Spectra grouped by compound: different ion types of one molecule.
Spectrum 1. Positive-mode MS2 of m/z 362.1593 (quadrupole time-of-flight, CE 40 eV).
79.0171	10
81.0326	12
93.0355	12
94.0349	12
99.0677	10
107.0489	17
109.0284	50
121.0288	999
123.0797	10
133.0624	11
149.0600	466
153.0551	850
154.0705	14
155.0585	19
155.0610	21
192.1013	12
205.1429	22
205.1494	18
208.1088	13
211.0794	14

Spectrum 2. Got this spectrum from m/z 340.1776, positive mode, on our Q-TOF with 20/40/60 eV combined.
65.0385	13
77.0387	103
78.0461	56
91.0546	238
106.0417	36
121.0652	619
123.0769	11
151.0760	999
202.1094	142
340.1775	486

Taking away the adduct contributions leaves 339.1701 from 362.1593 as [M+Na]+, 339.1703 from 340.1776 as [M+H]+.
Formula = C18H21N5O2
Fragments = from the [M+H]+ precursor, 202.1094 C10H12N5+; 151.0760 C9H11O2+; 121.0652 C8H9O+; 91.0546 C7H7+; 77.0387 C6H5+
Smiles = COc1ccc(CNc2cncc(-n3nc(C)cc3C)n2)c(OC)c1
Name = N-[(2,4-dimethoxyphenyl)methyl]-6-(3,5-dimethyl-1H-pyrazol-1-yl)pyrazin-2-amine
